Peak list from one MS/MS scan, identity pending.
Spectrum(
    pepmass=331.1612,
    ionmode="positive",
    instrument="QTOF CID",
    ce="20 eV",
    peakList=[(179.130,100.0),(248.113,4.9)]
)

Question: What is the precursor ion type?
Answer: [M+H]+
Question: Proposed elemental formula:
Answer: C12H17F3N8
Question: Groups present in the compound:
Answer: tertiary amine; piperidine; trifluoromethyl
Question: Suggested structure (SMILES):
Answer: Cc1nc(C2CCCCN2Cc2nnnn2CC(F)(F)F)n[nH]1
